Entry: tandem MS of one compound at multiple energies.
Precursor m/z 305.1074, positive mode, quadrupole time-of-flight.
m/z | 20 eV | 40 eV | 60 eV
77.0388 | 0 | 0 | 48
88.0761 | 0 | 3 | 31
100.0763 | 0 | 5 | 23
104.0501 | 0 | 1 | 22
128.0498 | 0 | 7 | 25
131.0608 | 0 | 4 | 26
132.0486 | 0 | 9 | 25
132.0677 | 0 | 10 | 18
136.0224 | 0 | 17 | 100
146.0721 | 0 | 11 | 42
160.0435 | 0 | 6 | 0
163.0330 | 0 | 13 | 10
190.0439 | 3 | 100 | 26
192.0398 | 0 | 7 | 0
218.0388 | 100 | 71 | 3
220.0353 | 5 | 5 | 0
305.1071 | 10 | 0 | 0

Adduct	[M+H]+
Fragments	218.0388 C10H8N3OS+; 190.0439 C9H8N3S+; 146.0721 C8H8N3+; 132.0486 C5H10NOS+; 100.0763 C5H10NO+; 88.0761 C4H10NO+; 77.0388 C6H5+
Formula	C14H16N4O2S
Smiles	O=C(CSc1ncn(-c2ccccc2)n1)N1CCOCC1
